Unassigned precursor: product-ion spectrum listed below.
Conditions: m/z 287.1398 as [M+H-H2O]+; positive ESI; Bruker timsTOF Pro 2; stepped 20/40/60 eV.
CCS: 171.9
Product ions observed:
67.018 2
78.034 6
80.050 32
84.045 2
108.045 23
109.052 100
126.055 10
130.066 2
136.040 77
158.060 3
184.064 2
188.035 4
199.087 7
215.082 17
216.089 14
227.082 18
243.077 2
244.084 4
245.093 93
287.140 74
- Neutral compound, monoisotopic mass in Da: 304.1423
- Identify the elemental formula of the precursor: C16H19N2O3+
- Product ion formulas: 245.093 C13H13N2O3+; 136.040 C7H6NO2+; 109.052 C6H7NO+; 108.045 C6H6NO+; 80.050 C5H6N+
- Composition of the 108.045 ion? C6H6NO+
- Which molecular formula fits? C16H20N2O4
- Which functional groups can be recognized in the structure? amide, lactam, methoxy, benzene ring
- Assigned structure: C=CC(C)(CCOC)C(=O)Nc1ccc2c(c1)OCC(=O)N2
